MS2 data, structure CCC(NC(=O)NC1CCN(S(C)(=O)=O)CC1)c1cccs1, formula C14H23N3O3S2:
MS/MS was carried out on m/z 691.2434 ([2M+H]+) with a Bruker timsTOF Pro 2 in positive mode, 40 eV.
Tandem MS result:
tall: 125.043 [C7H9S+], 179.084 [C6H15N2O2S+]
medium: 127.038, 222.088, 222.096 [C12H16NOS+]
